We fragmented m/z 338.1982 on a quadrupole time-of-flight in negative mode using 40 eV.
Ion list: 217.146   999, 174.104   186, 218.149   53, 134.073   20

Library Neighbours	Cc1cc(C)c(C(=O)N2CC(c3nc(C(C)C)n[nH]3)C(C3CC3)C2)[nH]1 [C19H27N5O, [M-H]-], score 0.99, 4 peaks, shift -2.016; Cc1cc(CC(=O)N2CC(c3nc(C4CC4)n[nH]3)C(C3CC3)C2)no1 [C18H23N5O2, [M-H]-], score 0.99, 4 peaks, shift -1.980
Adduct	[M-H]-
Candidate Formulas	C19H25N5O (-1.3 ppm), C16H31F2NO2S (+3.3 ppm), C18H30ClN3O (-6.7 ppm); 20 CHNOPSFCl formulas within 10 ppm
Formula	C19H25N5O
Smiles	C(=O)(c1[nH]c(C)cc1C)N1CC(c2nc(C3CC3)n[nH]2)C(C2CC2)C1
